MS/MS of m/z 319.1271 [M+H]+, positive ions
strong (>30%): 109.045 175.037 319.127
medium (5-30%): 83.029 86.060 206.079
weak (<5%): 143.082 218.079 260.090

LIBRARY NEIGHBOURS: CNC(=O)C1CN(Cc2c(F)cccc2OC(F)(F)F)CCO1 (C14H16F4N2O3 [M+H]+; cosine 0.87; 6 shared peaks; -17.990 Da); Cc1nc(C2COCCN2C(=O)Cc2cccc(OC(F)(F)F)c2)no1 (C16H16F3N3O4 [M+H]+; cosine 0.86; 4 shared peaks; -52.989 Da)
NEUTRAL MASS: 318.1191
CANDIDATE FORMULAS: C14H17F3N2O3 (+2.2 ppm), C12H14N8O3 (+2.9 ppm), C14H20F2N2O2S (-4.8 ppm), C7H14F4N8O2 (+7.0 ppm), C17H22N2S2 (-8.2 ppm); 56 CHNOPSFCl formulas within 10 ppm
FORMULA: C14H17F3N2O3
FRAGMENTS: 218.079 C10H11F3NO+, 206.079 C9H11F3NO+, 175.037 C8H6F3O+, 86.060 C4H8NO+
SMILES: C1(C(=O)N(C)Cc2ccccc2OC(F)(F)F)CNCCO1
INSTRUMENT: Bruker timsTOF Pro 2
COLLISION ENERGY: stepped 20/40/60 eV
CCS: 164.2
